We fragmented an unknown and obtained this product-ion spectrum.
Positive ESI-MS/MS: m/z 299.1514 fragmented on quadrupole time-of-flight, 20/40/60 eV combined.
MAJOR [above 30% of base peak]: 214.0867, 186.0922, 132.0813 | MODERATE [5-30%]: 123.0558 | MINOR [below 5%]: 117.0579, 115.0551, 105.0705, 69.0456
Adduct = [M+H]+
Formula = C16H18N4O2
Smiles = NC(=O)C1c2ccccc2CCN1C(=O)CCn1cccn1
